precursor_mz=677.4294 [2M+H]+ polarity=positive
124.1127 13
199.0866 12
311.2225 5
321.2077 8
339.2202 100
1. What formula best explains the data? C20H26N4O
2. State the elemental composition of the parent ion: C40H53N8O2+
3. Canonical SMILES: Cc1ccc(-n2nc(C(=O)NC3CC3C3CCNCC3)cc2C)cc1
4. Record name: 5-methyl-1-(4-methylphenyl)-N-[(1R,2S)-2-(piperidin-4-yl)cyclopropyl]-1H-pyrazole-3-carboxamide
5. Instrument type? Bruker timsTOF Pro 2
6. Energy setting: stepped 20/40/60 eV
7. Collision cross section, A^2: 285.8
